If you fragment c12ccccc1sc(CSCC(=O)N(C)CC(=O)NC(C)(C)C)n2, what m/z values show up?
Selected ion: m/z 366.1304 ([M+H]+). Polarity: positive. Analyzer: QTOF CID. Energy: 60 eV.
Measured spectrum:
148.0220 100
149.0295 54
179.9942 18
136.0222 16
194.0102 12
116.0173 6
88.0224 4
